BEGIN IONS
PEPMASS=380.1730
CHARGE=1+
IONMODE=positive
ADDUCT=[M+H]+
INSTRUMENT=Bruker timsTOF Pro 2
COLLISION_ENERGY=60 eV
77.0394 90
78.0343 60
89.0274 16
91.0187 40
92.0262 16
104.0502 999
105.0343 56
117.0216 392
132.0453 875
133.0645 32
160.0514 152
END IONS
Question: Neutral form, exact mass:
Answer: 379.1644
Question: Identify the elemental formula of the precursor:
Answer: C20H22N5O3+
Question: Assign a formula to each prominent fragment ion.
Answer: 160.0514 C8H6N3O+; 132.0453 C8H6NO+; 104.0502 C7H6N+
Question: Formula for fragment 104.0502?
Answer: C7H6N+
Question: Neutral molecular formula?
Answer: C20H21N5O3
Question: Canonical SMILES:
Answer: Cn1nnc2cc(C(=O)N3CCC(C(=O)Nc4ccccc4O)CC3)ccc21
